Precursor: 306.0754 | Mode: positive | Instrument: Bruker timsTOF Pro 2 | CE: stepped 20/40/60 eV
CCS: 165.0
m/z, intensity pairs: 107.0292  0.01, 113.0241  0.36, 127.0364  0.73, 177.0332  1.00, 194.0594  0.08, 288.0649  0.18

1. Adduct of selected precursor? [M+H]+
2. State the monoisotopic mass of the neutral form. 305.0675
3. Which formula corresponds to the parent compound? C13H11F4NO3
4. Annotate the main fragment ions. 288.0649 C13H10F4NO2+, 113.0241 C5H5O3+
5. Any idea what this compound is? 2-{[2,2,2-trifluoro-1-(4-fluorophenyl)ethyl]carbamoyl}cyclopropane-1-carboxylic acid
6. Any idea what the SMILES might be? O=C(O)C1CC1C(=O)NC(c1ccc(F)cc1)C(F)(F)F
